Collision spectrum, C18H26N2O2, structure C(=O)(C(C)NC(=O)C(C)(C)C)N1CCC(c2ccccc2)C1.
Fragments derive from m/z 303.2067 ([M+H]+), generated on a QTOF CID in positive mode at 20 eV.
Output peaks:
128.1079	154
148.1130	999
156.1029	171
